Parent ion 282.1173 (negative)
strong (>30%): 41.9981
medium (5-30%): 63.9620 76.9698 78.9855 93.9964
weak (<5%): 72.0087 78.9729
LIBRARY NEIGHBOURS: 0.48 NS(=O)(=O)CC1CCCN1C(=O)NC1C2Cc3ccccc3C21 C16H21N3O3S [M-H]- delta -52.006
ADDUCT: [M-H]-
FORMULA: C14H21NO3S
FRAGMENTS: 93.9964 CH4NO2S-; 78.9855 CH3O2S-; 76.9698 CHO2S-; 63.9620 O2S-; 41.9981 CNO-
NAME: reparixin
SMILES: CC(C)Cc1ccc(C(C)C(=O)NS(C)(=O)=O)cc1
INSTRUMENT: Orbitrap ID-X
COLLISION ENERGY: NCE 60
